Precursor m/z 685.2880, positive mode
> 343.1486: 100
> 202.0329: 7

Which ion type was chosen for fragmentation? [2M+H]+. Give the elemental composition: C19H22N2O2S. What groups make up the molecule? amide, alcohol, benzene ring, piperidine, thiazole. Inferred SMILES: Cc1nc(-c2ccc(C(=O)N3CC4CCC3C(CO)C4)cc2)cs1. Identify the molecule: {2-[4-(2-methyl-1,3-thiazol-4-yl)benzoyl]-2-azabicyclo[2.2.2]octan-6-yl}methanol. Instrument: Bruker timsTOF Pro 2. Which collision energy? stepped 20/40/60 eV. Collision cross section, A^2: 262.5.
